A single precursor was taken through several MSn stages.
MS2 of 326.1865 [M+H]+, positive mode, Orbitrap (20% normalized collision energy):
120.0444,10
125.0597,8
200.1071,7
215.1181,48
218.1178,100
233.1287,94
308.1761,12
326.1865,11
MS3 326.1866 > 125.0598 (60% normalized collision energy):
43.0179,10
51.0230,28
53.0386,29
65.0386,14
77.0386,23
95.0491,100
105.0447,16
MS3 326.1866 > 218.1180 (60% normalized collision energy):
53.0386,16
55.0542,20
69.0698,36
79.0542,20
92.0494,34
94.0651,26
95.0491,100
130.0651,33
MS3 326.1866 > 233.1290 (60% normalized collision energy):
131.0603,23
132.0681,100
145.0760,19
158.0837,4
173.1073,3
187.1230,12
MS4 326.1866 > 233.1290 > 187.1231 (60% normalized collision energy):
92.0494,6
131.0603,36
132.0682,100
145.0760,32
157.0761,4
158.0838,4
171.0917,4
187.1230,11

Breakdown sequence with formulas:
C19H24N3O2+ -(C12H15N3)-> C7H9O2+
C19H24N3O2+ -(C6H8N2)-> C13H16NO2+
C19H24N3O2+ -(C6H7N)-> C13H17N2O2+ -(CH2O2)-> C12H15N2+
{"formula": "C19H23N3O2", "class": "Anilides", "smiles": "Nc1ccccc1NC(=O)CCCCCC(=O)Nc1ccccc1"}
